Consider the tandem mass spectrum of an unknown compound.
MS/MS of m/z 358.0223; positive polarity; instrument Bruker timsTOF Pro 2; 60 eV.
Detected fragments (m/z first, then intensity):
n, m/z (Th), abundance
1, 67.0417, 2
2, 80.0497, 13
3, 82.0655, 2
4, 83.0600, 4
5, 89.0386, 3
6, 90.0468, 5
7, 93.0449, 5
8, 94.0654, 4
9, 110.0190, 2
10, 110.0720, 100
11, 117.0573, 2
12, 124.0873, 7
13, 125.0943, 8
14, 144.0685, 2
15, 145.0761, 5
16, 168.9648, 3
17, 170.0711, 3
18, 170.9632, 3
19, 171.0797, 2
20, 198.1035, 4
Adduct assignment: [M+H]+. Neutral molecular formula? C13H16BrN3O2S. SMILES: Cc1cc(Br)ccc1S(=O)(=O)Nc1cc(C(C)C)n[nH]1. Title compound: 4-bromo-2-methyl-N-[3-(propan-2-yl)-1H-pyrazol-5-yl]benzene-1-sulfonamide.
